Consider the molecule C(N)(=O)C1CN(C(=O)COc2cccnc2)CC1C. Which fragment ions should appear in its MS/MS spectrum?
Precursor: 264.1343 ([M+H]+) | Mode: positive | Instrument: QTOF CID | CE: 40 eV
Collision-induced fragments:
78.0349:0.41
82.0662:0.55
83.0499:0.16
84.0820:0.54
95.0504:0.12
96.0454:0.11
96.0815:0.14
97.0897:0.10
98.0609:0.15
108.0451:0.41
110.0608:0.13
112.0768:0.82
123.0452:0.18
124.0766:0.11
126.0927:0.08
136.0402:0.23
140.0715:0.62
141.1032:1.00
152.0712:0.08
191.1184:0.07
Collision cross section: 156.5
